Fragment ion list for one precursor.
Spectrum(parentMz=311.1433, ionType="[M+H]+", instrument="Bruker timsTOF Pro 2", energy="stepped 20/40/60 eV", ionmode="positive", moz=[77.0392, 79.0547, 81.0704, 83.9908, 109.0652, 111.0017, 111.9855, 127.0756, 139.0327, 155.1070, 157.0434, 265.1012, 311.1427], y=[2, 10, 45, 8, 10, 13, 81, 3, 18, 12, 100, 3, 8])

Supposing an [M+H]+ ion, M works out to 311.1433 - 1.0073 = 310.1360 Da.
10 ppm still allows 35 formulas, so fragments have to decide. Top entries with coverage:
C15H22N2O3S +2.9 ppm, 99%
C9H23N6O2PS +6.3 ppm, 100%
C8H19FN8O2S +7.9 ppm, 96%
C10H20F2N6OS -8.7 ppm, 94%
Fragment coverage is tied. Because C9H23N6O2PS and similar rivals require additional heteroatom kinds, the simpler C15H22N2O3S is chosen (+2.9 ppm; RDBE 6).
Explaining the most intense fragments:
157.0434 C6H9N2OS+, loss of C9H14O2
155.1070 C9H15O2+, loss of C6H8N2OS
139.0327 C6H7N2S+, loss of C9H16O3
111.9855 C4H2NOS+, loss of C11H21NO2
111.0017 C4H3N2S+, loss of C11H20O3
109.0652 C7H9O+, loss of C8H14N2O2S
81.0704 C6H9+, loss of C9H14N2O3S
Substructures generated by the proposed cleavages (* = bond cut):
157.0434 *N(CC)C(=O)c1cscn1
155.1070 *C1CCC(C(=O)OCC)CC1
111.9855 *C(=O)c1cscn1
109.0652 *C(=O)C1CCC(*)CC1
Hence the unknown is C1(C(=O)OCC)CCC(N(CC)C(=O)c2cscn2)CC1, corresponding to C15H22N2O3S.
